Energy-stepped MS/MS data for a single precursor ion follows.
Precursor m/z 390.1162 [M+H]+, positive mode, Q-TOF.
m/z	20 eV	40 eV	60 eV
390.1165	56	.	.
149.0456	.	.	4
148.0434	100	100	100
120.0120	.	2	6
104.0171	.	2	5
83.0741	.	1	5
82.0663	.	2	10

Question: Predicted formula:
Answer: C15H23N3O5S2
Question: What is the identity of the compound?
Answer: N-[3-(dimethylsulfamoyl)-4-methylphenyl]-2-(1,1-dioxo-1lambda6-thiomorpholin-4-yl)acetamide
Question: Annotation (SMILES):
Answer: Cc1ccc(NC(=O)CN2CCS(=O)(=O)CC2)cc1S(=O)(=O)N(C)C
